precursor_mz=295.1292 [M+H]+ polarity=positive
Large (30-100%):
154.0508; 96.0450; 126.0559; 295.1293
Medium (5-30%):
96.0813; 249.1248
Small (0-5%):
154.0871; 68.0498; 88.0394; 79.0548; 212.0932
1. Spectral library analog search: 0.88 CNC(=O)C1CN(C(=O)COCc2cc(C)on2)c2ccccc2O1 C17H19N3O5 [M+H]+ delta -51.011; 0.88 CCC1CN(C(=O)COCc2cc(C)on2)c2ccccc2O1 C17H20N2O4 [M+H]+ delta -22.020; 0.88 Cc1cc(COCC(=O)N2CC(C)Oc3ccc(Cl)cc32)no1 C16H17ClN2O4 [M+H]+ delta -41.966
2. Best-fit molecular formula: C14H18N2O5
3. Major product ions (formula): 154.0508 C7H8NO3+, 126.0559 C6H8NO2+, 96.0450 C5H6NO+
4. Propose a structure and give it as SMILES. Cc1cc(COCC(=O)N2C3CCC(C3)C2C(=O)O)no1
5. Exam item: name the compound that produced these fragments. (1R,3S,4S)-2-{2-[(5-methyl-1,2-oxazol-3-yl)methoxy]acetyl}-2-azabicyclo[2.2.1]heptane-3-carboxylic acid
6. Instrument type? Bruker timsTOF Pro 2
7. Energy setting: 20/40/60 eV combined
8. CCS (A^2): 164.9
